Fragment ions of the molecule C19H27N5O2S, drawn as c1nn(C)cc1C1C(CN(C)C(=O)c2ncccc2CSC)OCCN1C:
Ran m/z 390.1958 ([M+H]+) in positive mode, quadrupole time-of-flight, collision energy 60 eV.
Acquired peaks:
65.0377; 2 / 82.0653; 2 / 92.0496; 100 / 94.0658; 3 / 95.0608; 24 / 104.0497; 8 / 109.0762; 26 / 112.0764; 8 / 121.0770; 2 / 123.0918; 3
135.0918; 3 / 138.0376; 68 / 140.0329; 3 / 148.0865; 3 / 166.0322; 43
